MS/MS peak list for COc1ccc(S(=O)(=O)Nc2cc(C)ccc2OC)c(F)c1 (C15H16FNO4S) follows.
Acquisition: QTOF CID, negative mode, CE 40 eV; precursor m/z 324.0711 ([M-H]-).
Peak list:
+++, above 30% of base peak: 125.041
++, 5-30%: 209.049; 210.054; 224.075
+, below 5%: 244.080
Collision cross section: 173.4
